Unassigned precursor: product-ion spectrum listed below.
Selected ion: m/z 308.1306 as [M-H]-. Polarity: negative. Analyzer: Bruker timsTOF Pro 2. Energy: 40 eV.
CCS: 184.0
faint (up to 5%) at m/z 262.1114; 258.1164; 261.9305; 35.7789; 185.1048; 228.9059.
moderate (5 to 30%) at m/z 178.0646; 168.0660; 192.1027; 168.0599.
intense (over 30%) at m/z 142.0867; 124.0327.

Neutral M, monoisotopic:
309.1376
What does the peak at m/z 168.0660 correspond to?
C8H10NO3-
Neutral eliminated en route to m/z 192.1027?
C5H5FO2
Which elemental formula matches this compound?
C16H20FNO4
Ring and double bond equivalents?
7
Functional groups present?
carboxylic acid, amide, methoxy, benzene ring, aryl fluoride
Assigned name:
4-[2-(3-fluoro-4-methoxyphenyl)acetamido]cyclohexane-1-carboxylic acid
Predicted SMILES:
COc1ccc(CC(=O)NC2CCC(C(=O)O)CC2)cc1F
